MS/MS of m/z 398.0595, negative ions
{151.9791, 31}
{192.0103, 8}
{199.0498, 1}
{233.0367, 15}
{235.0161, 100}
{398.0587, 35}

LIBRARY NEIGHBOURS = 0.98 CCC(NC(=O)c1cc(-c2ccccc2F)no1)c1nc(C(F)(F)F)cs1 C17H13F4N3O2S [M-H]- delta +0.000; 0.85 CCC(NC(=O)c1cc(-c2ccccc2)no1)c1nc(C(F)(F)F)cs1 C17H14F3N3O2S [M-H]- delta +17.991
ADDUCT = [M-H]-
FORMULA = C17H13F4N3O2S
SMILES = CCC(NC(=O)c1cc(-c2cccc(F)c2)no1)c1nc(C(F)(F)F)cs1
INSTRUMENT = Bruker timsTOF Pro 2
COLLISION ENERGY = 20 eV
CCS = 193.0
